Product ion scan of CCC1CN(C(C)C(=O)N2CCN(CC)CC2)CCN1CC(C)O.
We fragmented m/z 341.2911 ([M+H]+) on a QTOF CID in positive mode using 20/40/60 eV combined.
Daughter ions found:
84.0811 19 C5H10N+
98.0970 3 C6H12N+
100.0765 4 C5H10NO+
100.1128 5 C6H14N+
102.0921 3 C5H12NO+
125.1082 45 C7H13N2+
126.1285 4 C8H16N+
140.1312 5 C8H16N2+
142.1233 6 C8H16NO+
170.1421 56 C9H18N2O+
199.1812 96 C11H23N2O+
341.2917 100 C18H37N4O2+
CCS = 186.8
